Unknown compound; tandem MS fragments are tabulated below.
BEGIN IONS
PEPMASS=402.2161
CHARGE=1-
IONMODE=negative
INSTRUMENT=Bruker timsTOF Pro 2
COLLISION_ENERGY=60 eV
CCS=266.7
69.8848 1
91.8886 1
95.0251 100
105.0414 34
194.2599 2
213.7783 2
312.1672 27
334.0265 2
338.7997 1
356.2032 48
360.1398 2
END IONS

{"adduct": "[M+HCOO]-", "formula": "C19H27N5O2", "smiles": "CCn1nccc1C1CCN(C(=O)C2CCCOC2c2cn[nH]c2)CC1"}
